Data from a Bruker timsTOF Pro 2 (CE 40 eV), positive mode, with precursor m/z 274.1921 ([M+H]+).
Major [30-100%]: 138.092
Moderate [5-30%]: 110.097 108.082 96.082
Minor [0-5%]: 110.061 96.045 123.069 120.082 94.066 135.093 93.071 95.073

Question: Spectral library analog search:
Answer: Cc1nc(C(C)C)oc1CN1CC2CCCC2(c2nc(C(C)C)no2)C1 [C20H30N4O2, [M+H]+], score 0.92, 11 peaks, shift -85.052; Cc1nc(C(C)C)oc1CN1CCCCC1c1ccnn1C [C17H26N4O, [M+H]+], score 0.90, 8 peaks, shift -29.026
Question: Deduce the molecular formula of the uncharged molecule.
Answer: C16H23N3O
Question: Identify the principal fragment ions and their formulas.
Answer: 138.092 C8H12NO+; 110.097 C7H12N+; 108.082 C7H10N+
Question: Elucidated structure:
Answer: Cc1nc(C(C)C)oc1CN1CCCC1c1ccc[nH]1
